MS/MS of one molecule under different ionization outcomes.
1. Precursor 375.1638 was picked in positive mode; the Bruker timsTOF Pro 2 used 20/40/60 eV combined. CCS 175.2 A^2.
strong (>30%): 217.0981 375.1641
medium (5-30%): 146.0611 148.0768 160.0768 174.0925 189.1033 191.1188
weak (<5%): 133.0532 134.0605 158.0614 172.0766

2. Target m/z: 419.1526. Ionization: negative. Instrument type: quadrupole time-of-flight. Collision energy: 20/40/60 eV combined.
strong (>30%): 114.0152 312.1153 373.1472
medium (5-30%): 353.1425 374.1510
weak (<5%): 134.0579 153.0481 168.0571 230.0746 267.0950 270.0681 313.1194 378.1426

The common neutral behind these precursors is 374.1565 from 375.1638 as [M+H]+, 374.1544 from 419.1526 as [M+HCOO]-.
What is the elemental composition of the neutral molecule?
C19H20F2N4O2
Major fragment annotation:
from the [M+HCOO]- precursor, 373.1472 C19H19F2N4O2-, 353.1425 C19H18FN4O2-, 114.0152 C5H2F2N-
Predicted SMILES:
c1(F)cncc(F)c1C(C)NC(=O)N1CC2CC(C1)c1cccc(=O)n1C2
